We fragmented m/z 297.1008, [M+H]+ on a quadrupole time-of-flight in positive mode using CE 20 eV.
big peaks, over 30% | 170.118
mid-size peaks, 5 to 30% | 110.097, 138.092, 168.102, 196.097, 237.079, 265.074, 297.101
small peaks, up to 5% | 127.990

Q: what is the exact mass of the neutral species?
296.0928
Which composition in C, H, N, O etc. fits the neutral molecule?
C14H17ClN2O3
Chemical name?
methyl 2-(4-chloro-1H-pyrrole-2-carbonyl)-octahydrocyclopenta[c]pyrrole-3a-carboxylate
Give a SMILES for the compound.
COC(=O)C12CCCC1CN(C(=O)c1cc(Cl)c[nH]1)C2
